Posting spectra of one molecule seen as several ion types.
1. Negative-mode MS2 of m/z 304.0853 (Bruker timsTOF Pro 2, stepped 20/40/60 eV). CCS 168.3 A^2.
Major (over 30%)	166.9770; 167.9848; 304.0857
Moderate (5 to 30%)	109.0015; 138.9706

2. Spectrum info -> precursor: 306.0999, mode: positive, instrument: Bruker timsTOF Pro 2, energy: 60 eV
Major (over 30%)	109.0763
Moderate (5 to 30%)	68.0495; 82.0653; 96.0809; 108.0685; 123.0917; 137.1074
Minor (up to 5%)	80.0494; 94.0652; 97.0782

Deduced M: 305.0926 from 304.0853 as [M-H]-; 305.0926 from 306.0999 as [M+H]+.
1. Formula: C11H14F3N5S
2. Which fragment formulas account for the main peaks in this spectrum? from the [M+H]+ precursor, 137.1074 C8H13N2+, 123.0917 C7H11N2+, 109.0763 C6H9N2+, 94.0652 C6H8N+, 80.0494 C5H6N+
3. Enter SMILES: c1(C)nn(CC)c(C)c1CNc1nnc(C(F)(F)F)s1
